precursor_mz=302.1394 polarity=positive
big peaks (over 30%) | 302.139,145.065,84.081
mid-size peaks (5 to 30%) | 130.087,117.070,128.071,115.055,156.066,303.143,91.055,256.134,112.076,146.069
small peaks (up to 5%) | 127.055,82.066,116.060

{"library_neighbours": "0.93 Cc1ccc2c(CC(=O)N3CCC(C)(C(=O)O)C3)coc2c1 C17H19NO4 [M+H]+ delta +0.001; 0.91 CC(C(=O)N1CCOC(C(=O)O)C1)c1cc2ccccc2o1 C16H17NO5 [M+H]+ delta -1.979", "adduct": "[M+H]+", "neutral_mass": "301.1314", "formula": "C17H19NO4", "smiles": "CC(C(=O)N1CCC(C)(C(=O)O)C1)c1cc2ccccc2o1", "instrument": "Bruker timsTOF Pro 2", "collision_energy": "stepped 20/40/60 eV", "ccs": "171.3"}
